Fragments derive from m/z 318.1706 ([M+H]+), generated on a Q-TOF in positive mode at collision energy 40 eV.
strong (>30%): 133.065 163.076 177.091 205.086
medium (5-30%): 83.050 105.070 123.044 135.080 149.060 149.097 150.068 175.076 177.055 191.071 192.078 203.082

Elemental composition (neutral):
C18H23NO4
Propose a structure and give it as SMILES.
CC1(C)CC(=O)Oc2ccc(OCC(=O)NC3CCCC3)cc21
